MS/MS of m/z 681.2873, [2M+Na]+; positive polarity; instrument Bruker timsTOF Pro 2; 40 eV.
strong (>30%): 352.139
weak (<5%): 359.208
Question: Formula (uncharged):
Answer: C16H19N5O3
Question: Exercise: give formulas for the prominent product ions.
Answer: 352.139 C16H19N5NaO3+
Question: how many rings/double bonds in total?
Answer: 10
